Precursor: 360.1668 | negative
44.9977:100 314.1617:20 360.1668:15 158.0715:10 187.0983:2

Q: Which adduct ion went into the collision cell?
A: [M+HCOO]-
Q: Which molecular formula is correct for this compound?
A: C16H21N5O2
Q: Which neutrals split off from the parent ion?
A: CH2O2 (formic acid from the adduct) to 314.1617
Q: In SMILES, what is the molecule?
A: C1(NC(=O)NCc2ccc(-c3ccnn3C)nc2)CCOCC1
Q: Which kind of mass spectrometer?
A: Orbitrap ID-X
Q: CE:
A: NCE 15/20/60 merged
